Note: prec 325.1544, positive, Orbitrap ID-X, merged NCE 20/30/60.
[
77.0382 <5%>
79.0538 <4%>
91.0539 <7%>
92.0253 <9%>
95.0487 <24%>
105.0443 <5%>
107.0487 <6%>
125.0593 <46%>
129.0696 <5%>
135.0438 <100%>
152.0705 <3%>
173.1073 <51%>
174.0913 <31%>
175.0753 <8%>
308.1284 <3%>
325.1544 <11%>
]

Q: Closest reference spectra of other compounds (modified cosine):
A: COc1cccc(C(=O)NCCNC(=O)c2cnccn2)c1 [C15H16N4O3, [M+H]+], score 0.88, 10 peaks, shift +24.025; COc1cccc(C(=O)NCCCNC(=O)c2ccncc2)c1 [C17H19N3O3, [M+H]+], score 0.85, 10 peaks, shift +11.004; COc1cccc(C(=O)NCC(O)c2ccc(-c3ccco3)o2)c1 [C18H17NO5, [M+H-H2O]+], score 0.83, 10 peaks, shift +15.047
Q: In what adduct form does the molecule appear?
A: [M+H]+
Q: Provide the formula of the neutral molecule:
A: C19H20N2O3
Q: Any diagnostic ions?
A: 135.0438 = methylenedioxybenzyl or methoxybenzoyl; 91.0539 = benzyl/tropylium; 77.0382 = phenyl
Q: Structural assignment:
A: O=C(NC1CCC(=O)NC1c1ccccc1)c1cccc(OC)c1
